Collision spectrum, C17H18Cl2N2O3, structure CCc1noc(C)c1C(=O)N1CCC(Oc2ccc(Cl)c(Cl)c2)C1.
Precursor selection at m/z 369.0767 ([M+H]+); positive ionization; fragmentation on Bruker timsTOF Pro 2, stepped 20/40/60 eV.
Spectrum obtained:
m=68.014 i=27 = C3H2NO+
m=96.045 i=43 = C5H6NO+
m=138.055 i=75 = C7H8NO2+
m=158.977 i=3 = C7H5Cl2+
m=186.972 i=2 = C8H5Cl2O+
m=207.114 i=6 = C11H15N2O2+
m=369.077 i=100 = C17H19Cl2N2O3+
Ion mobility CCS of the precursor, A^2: 185.6
